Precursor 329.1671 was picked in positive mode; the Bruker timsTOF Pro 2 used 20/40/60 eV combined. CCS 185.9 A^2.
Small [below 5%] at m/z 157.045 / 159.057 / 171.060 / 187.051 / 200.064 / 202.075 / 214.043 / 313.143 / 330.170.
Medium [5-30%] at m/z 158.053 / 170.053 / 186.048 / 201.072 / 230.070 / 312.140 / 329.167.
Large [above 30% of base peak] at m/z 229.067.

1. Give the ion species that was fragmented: [M+H]+
2. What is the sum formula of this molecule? C19H21FN2O2
3. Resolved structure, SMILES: COc1ccc(-c2ccc(C(=O)N3CCCC(N)C3)c(F)c2)cc1
